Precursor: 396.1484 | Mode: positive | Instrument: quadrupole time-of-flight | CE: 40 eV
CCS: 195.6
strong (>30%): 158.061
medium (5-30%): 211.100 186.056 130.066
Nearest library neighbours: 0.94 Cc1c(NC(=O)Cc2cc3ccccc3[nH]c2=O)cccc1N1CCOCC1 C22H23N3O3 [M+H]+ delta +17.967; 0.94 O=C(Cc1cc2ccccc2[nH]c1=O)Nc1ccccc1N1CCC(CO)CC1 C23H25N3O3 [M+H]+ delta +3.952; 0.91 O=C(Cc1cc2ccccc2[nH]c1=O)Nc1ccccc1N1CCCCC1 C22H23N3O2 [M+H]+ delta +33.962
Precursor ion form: [M+H]+
Formulas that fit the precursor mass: C12H25N7O4S2 (+0.5 ppm), C22H22ClN3O2 (+2.7 ppm), C27H22ClN (-7.5 ppm); 128 CHNOPSFCl formulas within 10 ppm
Formula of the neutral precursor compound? C22H22ClN3O2
Assign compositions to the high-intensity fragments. 211.100 C11H16ClN2+, 186.056 C11H8NO2+, 158.061 C10H8NO+, 130.066 C9H8N+
Suggested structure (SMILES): O=C(Cc1cc2ccccc2[nH]c1=O)Nc1cc(Cl)ccc1N1CCCCC1
